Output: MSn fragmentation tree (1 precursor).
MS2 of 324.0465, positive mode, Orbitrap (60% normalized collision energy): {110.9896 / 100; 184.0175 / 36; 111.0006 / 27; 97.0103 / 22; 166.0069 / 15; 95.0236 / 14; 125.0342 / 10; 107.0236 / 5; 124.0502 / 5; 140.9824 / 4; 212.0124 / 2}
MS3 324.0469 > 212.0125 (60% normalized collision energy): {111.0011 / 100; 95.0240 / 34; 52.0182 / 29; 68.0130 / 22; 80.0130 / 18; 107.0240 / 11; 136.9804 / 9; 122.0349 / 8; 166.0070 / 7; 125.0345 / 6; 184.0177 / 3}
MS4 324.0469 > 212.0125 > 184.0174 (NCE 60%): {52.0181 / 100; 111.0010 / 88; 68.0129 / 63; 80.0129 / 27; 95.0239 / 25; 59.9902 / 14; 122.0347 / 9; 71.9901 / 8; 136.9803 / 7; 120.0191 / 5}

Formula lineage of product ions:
C13H14N3O3S2+ -(C6H8S)-> C7H6N3O3S+ -(CO)-> C6H6N3O2S+
Q: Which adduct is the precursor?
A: [M+H]+
Q: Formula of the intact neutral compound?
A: C13H13N3O3S2
Q: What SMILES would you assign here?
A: CCOC(=O)c1cnc(SCC(=O)c2cccs2)nc1N
